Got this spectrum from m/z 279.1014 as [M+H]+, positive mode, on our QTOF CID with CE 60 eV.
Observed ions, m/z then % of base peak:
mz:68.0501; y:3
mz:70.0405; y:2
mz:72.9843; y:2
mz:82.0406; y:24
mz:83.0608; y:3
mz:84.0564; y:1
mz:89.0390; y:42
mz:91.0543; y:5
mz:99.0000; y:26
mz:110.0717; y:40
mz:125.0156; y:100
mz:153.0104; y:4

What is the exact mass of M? 278.0934
Formula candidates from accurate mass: C13H15ClN4O (+2.5 ppm), C15H15FO4 (-4.7 ppm), C16H11FN4 (-9.5 ppm); 35 CHNOPSFCl formulas within 10 ppm
Best-fit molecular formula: C13H15ClN4O
Product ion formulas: 125.0156 C7H6Cl+; 110.0717 C5H8N3+; 89.0390 C7H5+
Any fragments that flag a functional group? 125.0156 = chlorobenzyl
Groups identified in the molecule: amide; benzene ring; aryl chloride
Inferred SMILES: Cc1ccc(Cl)cc1C(=O)NC(C)(C)c1nnc[nH]1
